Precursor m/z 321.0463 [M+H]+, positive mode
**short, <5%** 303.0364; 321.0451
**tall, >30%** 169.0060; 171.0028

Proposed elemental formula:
C15H13ClN2O2S
Label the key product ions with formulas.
303.0364 C15H12ClN2OS+
Any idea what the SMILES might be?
COc1ccc(Cl)cc1C(=O)Nc1sc(C)c(C)c1C#N
Which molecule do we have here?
5-chloro-N-(3-cyano-4,5-dimethylthiophen-2-yl)-2-methoxybenzamide
Instrument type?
Bruker timsTOF Pro 2
Which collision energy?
20 eV
CCS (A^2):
171.0
